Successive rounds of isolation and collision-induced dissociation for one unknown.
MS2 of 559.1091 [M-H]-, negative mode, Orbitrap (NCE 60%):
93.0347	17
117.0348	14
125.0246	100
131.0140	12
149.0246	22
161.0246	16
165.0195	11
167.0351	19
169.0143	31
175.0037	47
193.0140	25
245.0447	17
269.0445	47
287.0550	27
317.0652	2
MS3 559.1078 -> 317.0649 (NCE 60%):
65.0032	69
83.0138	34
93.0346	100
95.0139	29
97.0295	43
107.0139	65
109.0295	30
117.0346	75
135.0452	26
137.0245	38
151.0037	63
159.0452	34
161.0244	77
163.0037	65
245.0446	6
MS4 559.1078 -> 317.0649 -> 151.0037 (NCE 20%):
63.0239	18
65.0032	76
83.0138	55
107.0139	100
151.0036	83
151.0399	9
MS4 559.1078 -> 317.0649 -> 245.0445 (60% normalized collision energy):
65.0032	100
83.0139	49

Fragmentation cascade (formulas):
C26H23O14- -(C10H10O7)-> C16H13O7- -(C9H10O3)-> C7H3O4-
C26H23O14- -(C10H10O7)-> C16H13O7- -(C3H4O2)-> C13H9O5-
Formula	C26H24O14
Class	Organic oxygen compounds > Organooxygen compounds > Carbohydrates and carbohydrate conjugates
Smiles	c1(O)cc(O)c(C2OC(CO)C(O)C(O)C2OC(=O)c2cc(O)c(O)c(O)c2)c(O)c1C(=O)c1ccc(O)cc1
